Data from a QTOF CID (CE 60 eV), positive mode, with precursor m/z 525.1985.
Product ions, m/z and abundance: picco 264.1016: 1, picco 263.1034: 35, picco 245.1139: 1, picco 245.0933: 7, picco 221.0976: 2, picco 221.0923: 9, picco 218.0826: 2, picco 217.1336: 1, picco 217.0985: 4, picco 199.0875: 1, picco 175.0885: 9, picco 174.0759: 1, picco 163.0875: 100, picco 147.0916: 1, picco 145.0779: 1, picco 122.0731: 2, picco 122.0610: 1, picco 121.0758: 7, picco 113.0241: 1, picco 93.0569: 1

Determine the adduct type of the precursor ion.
[2M+H]+
Which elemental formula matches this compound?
C13H14N2O4
Note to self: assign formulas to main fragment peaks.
263.1034 C13H15N2O4+; 221.0923 C11H13N2O3+; 175.0885 C10H11N2O+; 163.0875 C9H11N2O+; 121.0758 C7H9N2+
Which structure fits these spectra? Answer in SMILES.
CC(=O)Nc1ccc(N2CC(C(=O)O)CC2=O)cc1
